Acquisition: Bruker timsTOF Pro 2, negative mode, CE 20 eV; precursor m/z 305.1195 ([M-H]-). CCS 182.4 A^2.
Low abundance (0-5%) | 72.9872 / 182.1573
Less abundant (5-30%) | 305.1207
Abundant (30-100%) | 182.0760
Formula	C13H18N6OS
Fragments	182.0760 C8H12N3S-
Groups	urea; pyrazole
Smiles	C1CCCC1Cc1nnc(NC(=O)Nc2cnn(C)c2)s1
